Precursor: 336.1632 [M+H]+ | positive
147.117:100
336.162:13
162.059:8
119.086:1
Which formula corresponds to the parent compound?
C18H25NO3S
Ring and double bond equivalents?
7
Key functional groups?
amide, sulfone, benzene ring, pyrrolidine
Top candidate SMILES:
O=S1(=O)CC2CN(C(=O)C(C)(C)c3ccc(CC)cc3)CC2C1
Instrument:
Bruker timsTOF Pro 2
CE:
20 eV
CCS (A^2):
177.5
